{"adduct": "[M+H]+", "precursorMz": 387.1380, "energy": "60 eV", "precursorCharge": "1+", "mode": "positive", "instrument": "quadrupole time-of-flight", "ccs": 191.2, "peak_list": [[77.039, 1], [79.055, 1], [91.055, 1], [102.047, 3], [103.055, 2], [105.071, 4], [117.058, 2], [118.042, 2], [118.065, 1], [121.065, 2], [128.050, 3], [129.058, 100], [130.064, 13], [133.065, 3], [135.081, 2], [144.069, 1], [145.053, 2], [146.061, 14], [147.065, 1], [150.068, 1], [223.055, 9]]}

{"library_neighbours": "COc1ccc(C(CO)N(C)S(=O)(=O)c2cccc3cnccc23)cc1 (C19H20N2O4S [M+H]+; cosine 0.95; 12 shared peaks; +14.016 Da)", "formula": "C20H22N2O4S", "name": "N-[2-methoxy-1-(4-methoxyphenyl)ethyl]-N-methylisoquinoline-5-sulfonamide", "smiles": "COCC(c1ccc(OC)cc1)N(C)S(=O)(=O)c1cccc2cnccc12"}
